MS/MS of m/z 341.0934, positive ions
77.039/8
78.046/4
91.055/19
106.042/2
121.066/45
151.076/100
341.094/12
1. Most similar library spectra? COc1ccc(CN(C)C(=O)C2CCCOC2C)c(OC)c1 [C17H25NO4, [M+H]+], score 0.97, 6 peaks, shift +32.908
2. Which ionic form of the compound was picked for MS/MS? [M+Na]+
3. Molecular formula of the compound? C16H18N2O3S
4. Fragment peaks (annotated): 151.076 C9H11O2+; 121.066 C8H9O+; 91.055 C7H7+; 78.046 C6H6+; 77.039 C6H5+
5. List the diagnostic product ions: 121.066 = methoxybenzyl, 91.055 = benzyl/tropylium, 77.039 = phenyl
6. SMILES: O=C(C1CC1)N(Cc1ccc(OC)cc1OC)c1nccs1
7. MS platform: Bruker timsTOF Pro 2
8. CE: 20/40/60 eV combined
9. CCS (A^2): 180.3
